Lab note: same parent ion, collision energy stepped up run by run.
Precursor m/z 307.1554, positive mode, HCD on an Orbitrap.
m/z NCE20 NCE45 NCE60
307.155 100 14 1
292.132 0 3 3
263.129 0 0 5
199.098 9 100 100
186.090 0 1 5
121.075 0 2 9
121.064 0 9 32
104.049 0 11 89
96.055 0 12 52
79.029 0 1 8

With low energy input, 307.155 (C18H19N4O+) is the prominent product ion; with high energy input, 199.098 (C11H11N4+) is.
1. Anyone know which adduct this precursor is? [M+H]+
2. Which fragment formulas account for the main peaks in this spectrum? 199.098 C11H11N4+; 121.064 C8H9O+
3. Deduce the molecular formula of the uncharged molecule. C18H18N4O
4. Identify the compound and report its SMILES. COc1ccc(Cc2c(N)nc(-c3ccccc3)nc2N)cc1
